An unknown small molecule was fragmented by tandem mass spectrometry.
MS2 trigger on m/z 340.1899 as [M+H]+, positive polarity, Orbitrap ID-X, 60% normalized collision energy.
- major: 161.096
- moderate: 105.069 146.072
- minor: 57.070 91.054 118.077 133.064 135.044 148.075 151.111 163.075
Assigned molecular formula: C21H25NO3
Structural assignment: CCCc1cc2c(cc1NC(=O)c1ccc(C(C)(C)C)cc1)OCO2
